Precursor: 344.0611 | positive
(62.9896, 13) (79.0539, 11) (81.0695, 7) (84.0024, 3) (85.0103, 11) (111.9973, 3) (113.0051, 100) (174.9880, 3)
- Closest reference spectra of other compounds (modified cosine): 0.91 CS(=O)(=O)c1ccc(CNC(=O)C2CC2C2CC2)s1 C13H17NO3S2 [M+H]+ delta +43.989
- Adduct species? [M+H]+
- Formula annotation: C14H17NO5S2
- Which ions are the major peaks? 85.0103 C4H5S+, 79.0539 C6H7+, 62.9896 CH3OS+
- Annotated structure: CS(=O)(=O)c1ccc(CNC(=O)C2(C(=O)O)CC=CCC2)s1
- Instrument: Orbitrap ID-X
- CE: NCE 60
